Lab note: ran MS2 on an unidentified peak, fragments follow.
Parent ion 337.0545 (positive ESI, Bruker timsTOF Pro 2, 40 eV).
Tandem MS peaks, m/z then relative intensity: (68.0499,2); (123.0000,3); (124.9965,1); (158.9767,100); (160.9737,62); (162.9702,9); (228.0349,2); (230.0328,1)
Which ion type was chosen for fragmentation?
[M+H]+
Which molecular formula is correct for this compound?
C13H18Cl2N2O2S
Predicted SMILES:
CCNS(=O)(=O)C1CCN(Cc2cccc(Cl)c2Cl)C1
